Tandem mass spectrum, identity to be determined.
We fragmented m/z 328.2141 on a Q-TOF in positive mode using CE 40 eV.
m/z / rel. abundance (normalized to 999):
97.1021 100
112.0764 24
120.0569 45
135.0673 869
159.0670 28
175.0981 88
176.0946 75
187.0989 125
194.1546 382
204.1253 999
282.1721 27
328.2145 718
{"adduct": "[M+H]+", "precursor_ion": "C18H26N5O+", "fragments": "204.1253 C10H14N5+, 194.1546 C12H20NO+, 135.0673 C6H7N4+", "formula": "C18H25N5O", "rdbe": "9", "smiles": "O=C(CC1CCCCC1)N1CCC(Nc2ccc3nccn3n2)C1"}
